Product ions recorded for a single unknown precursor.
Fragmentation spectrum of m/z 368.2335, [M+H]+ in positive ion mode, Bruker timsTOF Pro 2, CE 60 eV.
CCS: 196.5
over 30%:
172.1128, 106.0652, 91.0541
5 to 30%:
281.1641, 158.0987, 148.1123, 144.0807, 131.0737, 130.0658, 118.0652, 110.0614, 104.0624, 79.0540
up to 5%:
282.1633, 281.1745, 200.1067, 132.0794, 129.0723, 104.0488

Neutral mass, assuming [M+H]+: 368.2335 - 1.0073 = 367.2262 Da.
Elemental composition C22H29N3O2 (+0.7 ppm, RDBE 10), picked from 31 formulas within 10 ppm.
Candidate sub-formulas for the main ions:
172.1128 C12H14N+, loss of C10H16N2O2
148.1123 C10H14N+, loss of C12H16N2O2
106.0652 C7H8N+, loss of C15H22N2O2
91.0541 C7H7+, loss of C15H23N3O2; benzyl/tropylium
79.0540 C6H7+, loss of C16H23N3O2
Fragment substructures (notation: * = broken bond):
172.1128 *C1CCN(C(*)c2ccccc2)CC1
91.0541 *C(*)c1ccccc1
79.0540 *c1ccccc1
It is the C22H29N3O2 compound drawn as O(c1ccncc1C)C1CCN(C(C(=O)NC(C)C)c2ccccc2)CC1.
